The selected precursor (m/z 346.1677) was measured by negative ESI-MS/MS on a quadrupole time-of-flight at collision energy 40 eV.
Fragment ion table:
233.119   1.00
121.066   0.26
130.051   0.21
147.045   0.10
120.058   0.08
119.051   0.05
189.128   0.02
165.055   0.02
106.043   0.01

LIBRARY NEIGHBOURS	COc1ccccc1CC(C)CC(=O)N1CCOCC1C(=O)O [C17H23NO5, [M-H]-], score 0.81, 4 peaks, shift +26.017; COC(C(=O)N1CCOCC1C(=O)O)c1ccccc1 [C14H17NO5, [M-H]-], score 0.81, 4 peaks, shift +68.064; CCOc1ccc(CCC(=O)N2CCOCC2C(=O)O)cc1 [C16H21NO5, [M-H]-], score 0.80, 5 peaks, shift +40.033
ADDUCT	[M-H]-
FORMULA	C19H25NO5
PRECURSOR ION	C19H24NO5-
FRAGMENTS	233.119 C14H17O3-, 147.045 C9H7O2-, 130.051 C5H8NO3-, 121.066 C8H9O-, 120.058 C8H8O-
SMILES	O=C(O)C1COCCN1C(=O)CCc1cccc(OC2CCCC2)c1
